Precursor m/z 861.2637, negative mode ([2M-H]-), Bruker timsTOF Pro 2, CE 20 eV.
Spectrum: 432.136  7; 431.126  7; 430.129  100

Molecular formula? C20H22ClN5O4. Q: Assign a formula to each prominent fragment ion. 430.129 C20H21ClN5O4-.
